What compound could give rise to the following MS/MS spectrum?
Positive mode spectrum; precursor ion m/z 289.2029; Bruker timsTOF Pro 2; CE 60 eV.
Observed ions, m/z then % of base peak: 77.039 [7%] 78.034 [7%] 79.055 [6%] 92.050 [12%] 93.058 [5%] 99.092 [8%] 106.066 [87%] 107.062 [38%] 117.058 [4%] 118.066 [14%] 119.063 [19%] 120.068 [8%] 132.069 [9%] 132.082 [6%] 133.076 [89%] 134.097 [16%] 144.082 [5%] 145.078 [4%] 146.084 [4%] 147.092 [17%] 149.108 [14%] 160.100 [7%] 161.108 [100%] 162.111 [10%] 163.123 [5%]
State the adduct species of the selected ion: [M+H]+. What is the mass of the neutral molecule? 288.1950. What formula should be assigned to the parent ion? C16H25N4O+. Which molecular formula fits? C16H24N4O. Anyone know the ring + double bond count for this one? 7. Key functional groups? lactam; tertiary amine; aniline nitrogen; pyridine; pyrrolidine. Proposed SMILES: O=C1CC(C)N(Cc2ccc(N3CCCC3)nc2)CCN1.
